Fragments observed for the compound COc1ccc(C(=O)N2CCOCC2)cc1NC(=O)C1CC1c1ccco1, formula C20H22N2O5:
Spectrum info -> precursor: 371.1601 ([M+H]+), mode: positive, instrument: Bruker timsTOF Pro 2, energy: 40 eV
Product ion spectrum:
{284.0922, 999} [C16H14NO4+]
{237.1234, 56} [C12H17N2O3+]
{224.0714, 39} [C14H10NO2+]
{213.0781, 41}
{197.0825, 44}
{196.0753, 71} [C13H10NO+]
{176.0346, 38} [C9H6NO3+]
{168.0811, 40}
{162.0551, 52} [C9H8NO2+]
{160.0764, 103} [C10H10NO+]
{150.0552, 306} [C8H8NO2+]
{135.0444, 354} [C8H7O2+]
{134.0372, 52} [C8H6O2+]
{122.0600, 43} [C7H8NO+]
{114.0552, 132} [C5H8NO2+]
{107.0495, 435} [C7H7O+]
{95.0130, 55} [C5H3O2+]
{79.0544, 349} [C6H7+]
{77.0389, 183} [C6H5+]
{70.0289, 52} [C3H4NO+]
Ion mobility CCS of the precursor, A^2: 197.5
